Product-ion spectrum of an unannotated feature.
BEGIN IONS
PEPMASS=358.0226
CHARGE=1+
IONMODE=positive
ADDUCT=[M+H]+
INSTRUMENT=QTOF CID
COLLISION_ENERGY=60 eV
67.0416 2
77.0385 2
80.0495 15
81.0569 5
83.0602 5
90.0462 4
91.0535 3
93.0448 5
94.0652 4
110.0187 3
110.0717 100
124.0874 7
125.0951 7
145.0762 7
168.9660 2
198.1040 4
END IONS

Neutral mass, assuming [M+H]+: 358.0226 - 1.0073 = 357.0153 Da.
Allowing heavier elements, C13H16BrN3O2S fits at +1.9 ppm (RDBE 7).
Going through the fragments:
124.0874 C6H10N3+, loss of C7H7BrO2S
110.0717 C5H8N3+, loss of C8H9BrO2S
94.0652 C6H8N+, loss of C7H9BrN2O2S
93.0448 C5H5N2+, loss of C8H12BrNO2S
80.0495 C5H6N+, loss of C8H11BrN2O2S
Product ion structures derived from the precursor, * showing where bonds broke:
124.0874 *Nc1cc(C(C)C)n[nH]1
The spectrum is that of 2-bromo-3-methyl-N-[3-(propan-2-yl)-1H-pyrazol-5-yl]benzene-1-sulfonamide, C13H16BrN3O2S, SMILES Cc1cccc(S(=O)(=O)Nc2cc(C(C)C)n[nH]2)c1Br.
